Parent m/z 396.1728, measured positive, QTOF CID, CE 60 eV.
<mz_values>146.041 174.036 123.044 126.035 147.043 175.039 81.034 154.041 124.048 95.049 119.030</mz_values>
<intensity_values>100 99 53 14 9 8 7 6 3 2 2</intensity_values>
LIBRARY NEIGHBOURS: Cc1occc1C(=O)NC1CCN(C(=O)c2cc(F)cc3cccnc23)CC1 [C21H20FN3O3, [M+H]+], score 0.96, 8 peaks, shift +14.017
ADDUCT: [M+H]+
NEUTRAL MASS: 395.1645
CANDIDATE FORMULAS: C17H26ClN7S (-0.9 ppm), C14H29N5O4S2 (-1.4 ppm), C22H22FN3O3 (+2.5 ppm), C12H26N7O6P (-6.8 ppm), C22H25ClF3N (+7.0 ppm); 100 CHNOPSFCl formulas within 10 ppm
FORMULA: C22H22FN3O3
FRAGMENTS: 174.036 C10H5FNO+; 146.041 C9H5FN+; 123.044 C7H7O2+; 81.034 C5H5O+
RDBE: 13
SMILES: c1c(C)oc(C)c1C(=O)NC1CCN(C(=O)c2cc(F)cc3cccnc23)CC1
